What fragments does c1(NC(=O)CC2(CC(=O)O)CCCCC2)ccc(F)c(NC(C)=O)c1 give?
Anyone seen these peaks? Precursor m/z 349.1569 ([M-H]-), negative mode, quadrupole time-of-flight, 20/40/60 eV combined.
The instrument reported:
125.0518  0.176 (C6H6FN2-)
137.0970  0.068 (C9H13O-)
147.0564  0.261 (C8H7N2O-)
167.0626  0.220 (C8H8FN2O-)
263.1564  0.067 (C15H20FN2O-)
285.1607  0.320 (C17H21N2O2-)
305.1670  0.407 (C17H22FN2O2-)
349.1568  1.000 (C18H22FN2O4-)
Ion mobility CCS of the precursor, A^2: 269.3
